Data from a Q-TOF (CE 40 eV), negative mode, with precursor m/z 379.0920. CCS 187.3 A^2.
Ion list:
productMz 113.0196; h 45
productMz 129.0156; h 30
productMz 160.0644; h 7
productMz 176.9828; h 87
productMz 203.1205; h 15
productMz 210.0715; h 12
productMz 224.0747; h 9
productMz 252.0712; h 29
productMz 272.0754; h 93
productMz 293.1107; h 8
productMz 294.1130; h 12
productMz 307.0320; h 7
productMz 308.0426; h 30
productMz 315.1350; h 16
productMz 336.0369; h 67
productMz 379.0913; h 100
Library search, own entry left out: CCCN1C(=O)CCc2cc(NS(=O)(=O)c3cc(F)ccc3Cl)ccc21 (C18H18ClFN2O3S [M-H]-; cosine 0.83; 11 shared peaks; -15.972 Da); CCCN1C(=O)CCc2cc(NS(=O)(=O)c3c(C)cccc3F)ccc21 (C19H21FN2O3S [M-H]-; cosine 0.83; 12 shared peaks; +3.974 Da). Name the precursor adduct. [M-H]-. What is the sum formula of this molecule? C18H18F2N2O3S. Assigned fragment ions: 224.0747 C11H14NO2S-; 176.9828 C6H3F2O2S-; 160.0644 C9H8N2O-. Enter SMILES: CCCN1C(=O)CCc2cc(NS(=O)(=O)c3cc(F)ccc3F)ccc21. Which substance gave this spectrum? 2,5-difluoro-N-(2-oxo-1-propyl-1,2,3,4-tetrahydroquinolin-6-yl)benzene-1-sulfonamide.
